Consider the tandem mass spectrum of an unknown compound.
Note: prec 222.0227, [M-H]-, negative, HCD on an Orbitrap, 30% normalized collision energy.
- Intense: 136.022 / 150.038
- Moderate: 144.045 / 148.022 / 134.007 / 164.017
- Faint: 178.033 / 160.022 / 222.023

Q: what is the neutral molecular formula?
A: C10H9NO3S
Q: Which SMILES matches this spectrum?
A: O=C(O)CN1C(=O)CSc2ccccc21
